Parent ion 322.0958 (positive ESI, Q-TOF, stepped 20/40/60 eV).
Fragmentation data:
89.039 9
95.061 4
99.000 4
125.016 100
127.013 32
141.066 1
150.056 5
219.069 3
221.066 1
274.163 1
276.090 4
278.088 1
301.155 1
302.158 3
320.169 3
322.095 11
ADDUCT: [M+H]+
NEUTRAL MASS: 321.0880
PRECURSOR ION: C15H17ClN3O3+
FRAGMENTS: 276.090 C14H15ClN3O+; 125.016 C7H6Cl+; 95.061 C5H7N2+; 89.039 C7H5+
NEUTRAL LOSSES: CH2O2 (formic acid (or H2O + CO)) to 276.090
DIAGNOSTIC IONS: 125.016 = chlorobenzyl
FORMULA: C15H16ClN3O3
RDBE: 9
GROUPS: carboxylic acid, amide, benzene ring, pyrazole, aryl chloride
SMILES: Cc1cnn(CC(=O)N(CC(=O)O)Cc2ccc(Cl)cc2)c1
